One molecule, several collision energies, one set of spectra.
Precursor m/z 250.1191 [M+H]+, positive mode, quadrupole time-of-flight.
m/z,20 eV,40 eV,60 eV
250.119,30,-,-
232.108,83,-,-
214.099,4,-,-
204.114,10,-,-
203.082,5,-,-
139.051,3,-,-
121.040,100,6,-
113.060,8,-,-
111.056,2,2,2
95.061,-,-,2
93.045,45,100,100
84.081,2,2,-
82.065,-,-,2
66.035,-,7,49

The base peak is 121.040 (C6H5N2O+) when the collision energy is low and 93.045 (C5H5N2+) when it is high.
Which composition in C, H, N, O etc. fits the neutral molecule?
C12H15N3O3
Proposed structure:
Cc1cnc(C(=O)N2CCCC(C(=O)O)C2)cn1
